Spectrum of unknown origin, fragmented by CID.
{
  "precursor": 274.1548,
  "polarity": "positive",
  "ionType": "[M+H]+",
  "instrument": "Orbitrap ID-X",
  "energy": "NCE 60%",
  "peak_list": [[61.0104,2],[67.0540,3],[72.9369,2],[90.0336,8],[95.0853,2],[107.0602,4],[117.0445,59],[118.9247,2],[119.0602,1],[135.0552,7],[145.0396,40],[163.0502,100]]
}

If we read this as [M+H]+, the neutral should be 274.1548 - 1.0073 = 273.1475 Da.
Considering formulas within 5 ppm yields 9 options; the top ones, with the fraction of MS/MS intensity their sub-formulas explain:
C15H19N3O2 -0.7 ppm, 97%
C7H21ClFN7O -1.8 ppm, 18%
C8H16FN9O +4.9 ppm, 11%
Going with C15H19N3O2 here - most fragments fit it, -0.7 ppm off, RDBE 8.
Taking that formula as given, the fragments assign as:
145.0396 C8H5N2O+, loss of C7H15NO
117.0445 C7H5N2+, loss of C8H15NO2
Assign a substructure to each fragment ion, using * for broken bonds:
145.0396 *C(=O)c1cc2cccnc2[nH]1
117.0445 *c1cc2cccnc2[nH]1
Conclusion: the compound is O=C(NCC(O)C1CCCC1)c1cc2cccnc2[nH]1, formula C15H19N3O2.
